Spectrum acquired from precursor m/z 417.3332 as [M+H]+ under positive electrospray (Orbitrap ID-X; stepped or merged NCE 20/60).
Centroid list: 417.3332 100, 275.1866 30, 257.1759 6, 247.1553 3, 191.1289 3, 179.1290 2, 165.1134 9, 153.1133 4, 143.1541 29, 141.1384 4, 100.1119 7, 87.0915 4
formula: C23H40N6O
smiles: CCCCN1CCN(C(=O)CCC2CCN(c3cc(NCCC)ncn3)CC2)CC1
name: 1-(4-BUTYLPIPERAZIN-1-YL)-3-{1-[6-(PROPYLAMINO)PYRIMIDIN-4-YL]PIPERIDIN-4-YL}PROPAN-1-ONE
